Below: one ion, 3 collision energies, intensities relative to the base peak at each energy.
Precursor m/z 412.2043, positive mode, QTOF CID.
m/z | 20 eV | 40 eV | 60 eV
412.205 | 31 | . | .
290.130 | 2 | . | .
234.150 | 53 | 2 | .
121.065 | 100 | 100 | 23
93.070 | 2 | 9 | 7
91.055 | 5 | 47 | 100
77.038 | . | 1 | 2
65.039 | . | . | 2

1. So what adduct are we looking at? [M+H]+
2. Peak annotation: 91.055 C7H7+
3. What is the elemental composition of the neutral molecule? C23H26FN3O3
4. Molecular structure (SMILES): COc1ccccc1CN(Cc1nc(-c2ccc(C)c(F)c2)no1)CC1CCCO1
